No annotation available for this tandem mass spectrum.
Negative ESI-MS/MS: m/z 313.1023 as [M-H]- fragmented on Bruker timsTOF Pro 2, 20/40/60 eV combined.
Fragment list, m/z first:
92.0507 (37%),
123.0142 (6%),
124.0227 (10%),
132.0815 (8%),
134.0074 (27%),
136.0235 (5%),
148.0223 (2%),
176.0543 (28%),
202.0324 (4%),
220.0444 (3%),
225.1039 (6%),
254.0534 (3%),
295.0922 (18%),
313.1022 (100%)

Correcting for [M-H]-, the parent compound comes out at 313.1023 + 1.0073 = 314.1096 Da.
53 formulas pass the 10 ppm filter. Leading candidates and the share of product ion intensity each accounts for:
C14H19FN2O3S -1.5 ppm, 90%
C17H18N2O2S +2.2 ppm, 94%
C10H15FN8OS +7.1 ppm, 87%
Fragment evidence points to C17H18N2O2S; deviation +2.2 ppm, 10 rings plus double bonds.
Fragment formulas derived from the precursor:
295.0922 C17H15N2OS-, loss of water (H2O)
176.0543 C10H10NS-, loss of C7H7NO2
134.0074 C7H4NS-, loss of C10H13NO2
124.0227 C6H6NS-, loss of C11H11NO2
92.0507 C6H6N-, loss of C11H11NO2S
Substructures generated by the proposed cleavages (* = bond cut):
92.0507 *Nc1ccccc1
Here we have 2-(1-oxo-2,3,4,5-tetrahydro-1lambda4,5-benzothiazepin-5-yl)-N-phenylacetamide, C17H18N2O2S, whose SMILES is O=C(CN1CCCS(=O)c2ccccc21)Nc1ccccc1.
